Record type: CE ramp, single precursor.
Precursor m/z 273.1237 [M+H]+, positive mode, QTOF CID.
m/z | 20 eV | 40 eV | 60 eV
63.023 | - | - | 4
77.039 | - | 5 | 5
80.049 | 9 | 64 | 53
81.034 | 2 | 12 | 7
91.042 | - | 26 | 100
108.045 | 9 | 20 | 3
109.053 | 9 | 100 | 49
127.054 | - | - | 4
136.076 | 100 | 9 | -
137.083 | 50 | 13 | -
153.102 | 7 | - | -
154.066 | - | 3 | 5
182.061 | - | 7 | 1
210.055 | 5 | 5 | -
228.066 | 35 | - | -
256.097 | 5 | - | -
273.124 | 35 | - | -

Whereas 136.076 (C8H10NO+) is the most intense fragment under gentle conditions, 91.042 (C6H5N+) prevails under harsh ones.
{"fragments": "228.066 C13H10NO3+; 137.083 C8H11NO+; 136.076 C8H10NO+; 109.053 C6H7NO+; 108.045 C6H6NO+; 91.042 C6H5N+; 80.049 C5H6N+", "formula": "C15H16N2O3", "smiles": "CCOc1cccc(COc2ccc(C(N)=O)cc2)n1", "name": "4-[(6-ethoxypyridin-2-yl)methoxy]benzamide"}
